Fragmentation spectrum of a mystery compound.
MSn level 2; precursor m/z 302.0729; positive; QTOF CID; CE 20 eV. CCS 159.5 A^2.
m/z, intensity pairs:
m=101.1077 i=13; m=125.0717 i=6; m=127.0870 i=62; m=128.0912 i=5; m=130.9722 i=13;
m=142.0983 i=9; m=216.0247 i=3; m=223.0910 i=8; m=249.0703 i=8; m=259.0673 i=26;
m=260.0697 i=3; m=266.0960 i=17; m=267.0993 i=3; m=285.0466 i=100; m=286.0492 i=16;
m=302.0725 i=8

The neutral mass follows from [M+H]+ as 302.0729 - 1.0073 = 301.0656 Da.
52 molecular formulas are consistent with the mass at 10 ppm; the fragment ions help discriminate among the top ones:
C12H16ClN3O2S +1.5 ppm, 91%
C8H17FN3O4PS -1.7 ppm, 85%
C11H16N3O3PS +2.1 ppm, 85%
C9H17ClFN3O3S -2.3 ppm, 90%
Equal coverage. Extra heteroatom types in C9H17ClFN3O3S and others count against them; C12H16ClN3O2S stands (+1.5 ppm, RDBE 6).
Interpreting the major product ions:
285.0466 C12H14ClN2O2S+, loss of ammonia (H3N)
266.0960 C12H16N3O2S+, loss of hydrogen chloride (ClH)
259.0673 C11H16ClN2OS+, loss of isocyanic acid (CHNO)
130.9722 C5H4ClS+, loss of C7H13N3O2
127.0870 C6H11N2O+, loss of C6H6ClNOS
Structure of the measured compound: 4-[2-(5-chlorothiophen-2-yl)acetyl]-1,4-diazepane-1-carboxamide, C12H16ClN3O2S, NC(=O)N1CCCN(C(=O)Cc2ccc(Cl)s2)CC1.
